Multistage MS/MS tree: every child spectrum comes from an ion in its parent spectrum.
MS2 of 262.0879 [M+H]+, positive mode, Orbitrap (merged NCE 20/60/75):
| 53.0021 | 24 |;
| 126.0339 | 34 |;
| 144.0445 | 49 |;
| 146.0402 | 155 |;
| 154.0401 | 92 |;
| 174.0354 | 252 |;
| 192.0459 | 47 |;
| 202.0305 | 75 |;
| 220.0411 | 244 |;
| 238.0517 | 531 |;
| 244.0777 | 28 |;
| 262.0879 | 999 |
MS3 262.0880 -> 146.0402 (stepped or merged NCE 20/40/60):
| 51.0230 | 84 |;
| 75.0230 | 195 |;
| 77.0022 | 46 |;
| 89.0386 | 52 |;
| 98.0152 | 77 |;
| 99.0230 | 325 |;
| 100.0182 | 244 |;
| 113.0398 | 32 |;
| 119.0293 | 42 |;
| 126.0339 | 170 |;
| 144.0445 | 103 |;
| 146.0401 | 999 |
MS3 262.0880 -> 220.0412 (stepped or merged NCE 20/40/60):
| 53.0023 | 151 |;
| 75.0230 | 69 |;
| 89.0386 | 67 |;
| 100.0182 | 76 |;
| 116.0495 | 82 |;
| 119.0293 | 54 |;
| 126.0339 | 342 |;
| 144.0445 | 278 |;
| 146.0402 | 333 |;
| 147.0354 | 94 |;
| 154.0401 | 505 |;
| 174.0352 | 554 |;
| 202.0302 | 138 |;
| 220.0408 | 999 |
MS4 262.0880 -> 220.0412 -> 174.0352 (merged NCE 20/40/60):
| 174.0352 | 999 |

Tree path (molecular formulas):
C14H13FNO3+ -(C5H8O3)-> C9H5FN+
C14H13FNO3+ -(C3H6)-> C11H7FNO3+ -(CH2O2)-> C10H5FNO+
{"formula": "C14H12FNO3", "class": "Quinoline carboxylic acids", "smiles": "CC1CCc2cc(F)cc3c(=O)c(C(=O)O)cn1c23", "name": "flumequine"}
